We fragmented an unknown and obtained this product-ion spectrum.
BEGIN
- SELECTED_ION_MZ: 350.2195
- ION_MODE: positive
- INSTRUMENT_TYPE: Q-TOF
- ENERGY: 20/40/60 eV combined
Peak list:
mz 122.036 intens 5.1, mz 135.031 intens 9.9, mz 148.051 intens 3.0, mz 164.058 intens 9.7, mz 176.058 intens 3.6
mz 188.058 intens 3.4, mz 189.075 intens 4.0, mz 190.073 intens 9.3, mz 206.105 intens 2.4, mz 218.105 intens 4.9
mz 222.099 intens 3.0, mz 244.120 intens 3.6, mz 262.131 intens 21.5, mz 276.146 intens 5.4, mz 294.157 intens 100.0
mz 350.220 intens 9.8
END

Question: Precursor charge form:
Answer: [M+H]+
Question: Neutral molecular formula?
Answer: C17H27N5O3
Question: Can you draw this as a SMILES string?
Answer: COCC1CN(c2nc3c(cnn3C(C)(C)C)c(=O)[nH]2)CC(C)(C)O1
